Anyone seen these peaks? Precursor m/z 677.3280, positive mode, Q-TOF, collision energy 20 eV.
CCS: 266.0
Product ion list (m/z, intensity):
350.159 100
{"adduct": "[2M+Na]+", "neutral_mass": "327.1695", "formula": "C17H21N5O2", "fragments": "350.159 C17H21N5NaO2+"}
